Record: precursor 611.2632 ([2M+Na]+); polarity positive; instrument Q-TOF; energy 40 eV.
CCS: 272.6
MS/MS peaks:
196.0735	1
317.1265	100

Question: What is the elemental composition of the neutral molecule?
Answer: C18H18N2O2
Question: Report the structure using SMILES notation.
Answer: O=C(Nc1noc2c1CCCC2)C1C2Cc3ccccc3C21
